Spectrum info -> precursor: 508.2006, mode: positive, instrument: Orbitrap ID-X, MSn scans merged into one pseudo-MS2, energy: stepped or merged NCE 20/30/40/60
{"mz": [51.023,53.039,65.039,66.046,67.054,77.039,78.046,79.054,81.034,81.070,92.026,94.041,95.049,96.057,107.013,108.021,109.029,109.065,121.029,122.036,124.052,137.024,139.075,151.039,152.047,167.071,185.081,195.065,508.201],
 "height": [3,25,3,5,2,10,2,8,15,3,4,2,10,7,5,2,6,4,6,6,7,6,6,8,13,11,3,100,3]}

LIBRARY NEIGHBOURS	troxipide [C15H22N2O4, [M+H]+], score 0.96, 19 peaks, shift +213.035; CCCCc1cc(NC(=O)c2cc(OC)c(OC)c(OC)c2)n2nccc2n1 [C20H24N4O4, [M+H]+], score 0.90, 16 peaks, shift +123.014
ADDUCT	[M+H]+
FORMULA	C26H29N5O4S
FRAGMENTS	195.065 C10H11O4+; 167.071 C9H11O3+; 152.047 C8H8O3+; 77.039 C6H5+; 53.039 C4H5+
DIAGNOSTIC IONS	77.039 = phenyl
GROUPS	amide, methoxy, secondary amine, tertiary amine, benzene ring, piperazine, imidazole
SMILES	COc1cc(C(=O)Nc2ccccc2-c2cn3c(CN4CCNCC4)csc3n2)cc(OC)c1OC
